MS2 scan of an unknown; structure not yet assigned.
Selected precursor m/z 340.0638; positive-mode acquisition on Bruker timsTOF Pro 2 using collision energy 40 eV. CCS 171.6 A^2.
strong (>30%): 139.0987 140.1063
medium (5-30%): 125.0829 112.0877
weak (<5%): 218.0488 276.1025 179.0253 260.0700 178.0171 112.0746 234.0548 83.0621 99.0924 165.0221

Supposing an [M+H]+ ion, M works out to 340.0638 - 1.0073 = 339.0565 Da.
formula_candidates=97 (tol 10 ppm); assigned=C13H14ClN5O2S; error=+2.5 ppm; rdbe=9
Identify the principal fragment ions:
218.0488 C9H8N5S+, loss of C4H7ClO2
139.0987 C6H11N4+, loss of C7H4ClNO2S
125.0829 C5H9N4+, loss of C8H6ClNO2S
112.0877 C5H10N3+, loss of C8H5ClN2O2S
Interpreted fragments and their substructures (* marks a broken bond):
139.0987 *Nc1nc(C(C)C)nn1C
The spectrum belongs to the C13H14ClN5O2S compound CC(C)c1nc(NS(=O)(=O)c2cccc(Cl)c2C#N)n(C)n1.
